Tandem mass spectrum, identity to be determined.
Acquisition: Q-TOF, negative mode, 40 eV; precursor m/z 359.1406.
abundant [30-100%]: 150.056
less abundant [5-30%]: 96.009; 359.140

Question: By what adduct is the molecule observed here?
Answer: [M-H]-
Question: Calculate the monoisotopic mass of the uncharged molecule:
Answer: 360.1474
Question: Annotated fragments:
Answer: 150.056 C8H8NO2-; 96.009 C4H2NO2-
Question: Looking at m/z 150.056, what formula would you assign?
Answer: C8H8NO2-
Question: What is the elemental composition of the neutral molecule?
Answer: C22H20N2O3
Question: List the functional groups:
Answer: amide, imide, benzene ring
Question: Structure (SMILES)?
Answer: O=C(Nc1ccccc1)c1ccc(CN2C(=O)C3CC=CCC3C2=O)cc1
